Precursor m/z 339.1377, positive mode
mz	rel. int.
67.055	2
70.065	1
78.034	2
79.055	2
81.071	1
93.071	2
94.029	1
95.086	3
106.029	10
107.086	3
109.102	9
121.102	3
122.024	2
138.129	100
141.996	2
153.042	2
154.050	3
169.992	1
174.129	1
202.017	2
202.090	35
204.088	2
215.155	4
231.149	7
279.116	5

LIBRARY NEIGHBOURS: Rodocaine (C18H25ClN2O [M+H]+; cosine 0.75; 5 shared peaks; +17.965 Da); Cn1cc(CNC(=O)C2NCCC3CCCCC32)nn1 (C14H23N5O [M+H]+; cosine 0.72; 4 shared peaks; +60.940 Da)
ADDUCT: [M+H]+
FORMULA: C16H22N2O4S
SMILES: COC(=O)c1ccc(S(=O)(=O)N2CCC3(CCCCC3)C2)cn1
NAME: methyl 5-{2-azaspiro[4.5]decane-2-sulfonyl}pyridine-2-carboxylate
INSTRUMENT: Bruker timsTOF Pro 2
COLLISION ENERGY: 40 eV
CCS: 183.1
